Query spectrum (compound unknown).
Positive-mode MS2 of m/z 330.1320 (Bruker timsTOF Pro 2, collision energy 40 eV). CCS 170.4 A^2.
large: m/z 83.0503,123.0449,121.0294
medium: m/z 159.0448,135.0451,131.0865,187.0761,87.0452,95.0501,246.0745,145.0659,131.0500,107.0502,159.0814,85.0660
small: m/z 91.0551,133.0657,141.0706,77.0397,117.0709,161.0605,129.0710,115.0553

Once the [M+H]+ adduct is accounted for, M = 330.1320 - 1.0073 = 329.1247 Da.
Only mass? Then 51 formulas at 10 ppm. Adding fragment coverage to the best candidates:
C16H18F3NO3 +2.6 ppm, 100%
C14H15N7O3 +3.3 ppm, 100%
C18H19NO5 -4.9 ppm, 100%
Although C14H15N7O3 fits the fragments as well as C16H18F3NO3 does, the formula is C16H18F3NO3 (+2.6 ppm, RDBE 7).
Observed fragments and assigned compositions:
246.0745 C11H11F3NO2+, loss of C5H8O
87.0452 C4H7O2+, loss of C12H12F3NO
85.0660 C5H9O+, loss of C11H10F3NO2
83.0503 C5H7O+, loss of C11H12F3NO2
Fragment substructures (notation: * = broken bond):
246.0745 *Oc1ccccc1C(=O)N1CC(C(F)(F)F)C1
85.0660 *CC1CCCO1
83.0503 *CC1CCCO1
Annotation: O=C(c1ccccc1OCC1CCCO1)N1CC(C(F)(F)F)C1, C16H18F3NO3
Some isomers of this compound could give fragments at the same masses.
